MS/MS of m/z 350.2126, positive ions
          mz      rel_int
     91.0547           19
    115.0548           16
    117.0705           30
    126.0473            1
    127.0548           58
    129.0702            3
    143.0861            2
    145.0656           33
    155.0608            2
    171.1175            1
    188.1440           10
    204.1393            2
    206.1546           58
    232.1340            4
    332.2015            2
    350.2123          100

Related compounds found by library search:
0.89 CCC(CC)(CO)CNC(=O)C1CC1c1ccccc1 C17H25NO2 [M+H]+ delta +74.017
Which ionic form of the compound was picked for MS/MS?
[M+H]+
So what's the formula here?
C23H27NO2
Label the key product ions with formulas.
232.1340 C14H18NO2+, 206.1546 C13H20NO+, 188.1440 C13H18N+, 145.0656 C10H9O+, 127.0548 C10H7+, 117.0705 C9H9+, 115.0548 C9H7+, 91.0547 C7H7+
Predicted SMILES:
O=C(C1CC1c1ccccc1)N1CCC(CO)(Cc2ccccc2)CC1
Which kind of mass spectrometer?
Bruker timsTOF Pro 2
Which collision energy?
20/40/60 eV combined
Collision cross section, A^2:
186.9
